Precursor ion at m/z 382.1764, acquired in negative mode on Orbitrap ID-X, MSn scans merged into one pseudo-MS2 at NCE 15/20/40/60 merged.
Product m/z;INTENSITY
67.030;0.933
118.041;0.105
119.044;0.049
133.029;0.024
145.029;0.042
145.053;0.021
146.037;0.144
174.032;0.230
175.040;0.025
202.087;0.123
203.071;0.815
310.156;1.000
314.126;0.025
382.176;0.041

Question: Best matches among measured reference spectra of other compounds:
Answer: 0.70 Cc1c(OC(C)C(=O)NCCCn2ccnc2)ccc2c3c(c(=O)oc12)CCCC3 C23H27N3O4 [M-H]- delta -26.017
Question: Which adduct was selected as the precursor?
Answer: [M-H]-
Question: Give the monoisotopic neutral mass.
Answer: 383.1845
Question: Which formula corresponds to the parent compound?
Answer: C21H25N3O4
Question: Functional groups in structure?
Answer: amide; benzene ring; imidazole
Question: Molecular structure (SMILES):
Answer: CCCc1cc(=O)oc2cc(OC(C)C(=O)NCCCn3ccnc3)ccc12
Question: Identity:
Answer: N-[3-(1H-imidazol-1-yl)propyl]-2-[(2-oxo-4-propyl-2H-chromen-7-yl)oxy]propanamide
